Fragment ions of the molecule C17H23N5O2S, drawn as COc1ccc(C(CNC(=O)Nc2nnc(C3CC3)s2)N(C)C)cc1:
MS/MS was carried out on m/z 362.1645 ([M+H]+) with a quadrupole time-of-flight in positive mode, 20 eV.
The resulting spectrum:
| # | m/z | I(rel) |
| ---: | ---: | ---: |
| 1 | 142.0440 | 0.05 |
| 2 | 150.0921 | 0.93 |
| 3 | 168.0233 | 0.25 |
| 4 | 176.0713 | 0.19 |
| 5 | 221.1289 | 0.20 |
| 6 | 317.1071 | 1.00 |
| 7 | 319.1060 | 0.08 |
| 8 | 362.1642 | 0.04 |
CCS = 191.6
